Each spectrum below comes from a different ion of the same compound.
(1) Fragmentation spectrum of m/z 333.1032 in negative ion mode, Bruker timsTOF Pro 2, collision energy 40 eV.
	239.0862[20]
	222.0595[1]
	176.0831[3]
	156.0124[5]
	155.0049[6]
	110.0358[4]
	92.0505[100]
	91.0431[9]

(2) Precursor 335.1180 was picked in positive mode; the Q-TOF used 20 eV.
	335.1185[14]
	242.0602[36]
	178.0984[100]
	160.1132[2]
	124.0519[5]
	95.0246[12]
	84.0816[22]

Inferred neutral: 334.1105 from 333.1032 as [M-H]-, 334.1107 from 335.1180 as [M+H]+
1. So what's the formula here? C15H18N4O3S
2. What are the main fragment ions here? from the [M+H]+ precursor, 242.0602 C9H12N3O3S+; 178.0984 C9H12N3O+; 124.0519 C5H6N3O+; 95.0246 C4H3N2O+; 84.0816 C5H10N+
3. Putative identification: N-phenyl-1-(1H-pyrazole-3-carbonyl)piperidine-3-sulfonamide
4. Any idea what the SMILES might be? O=C(c1cc[nH]n1)N1CCCC(S(=O)(=O)Nc2ccccc2)C1
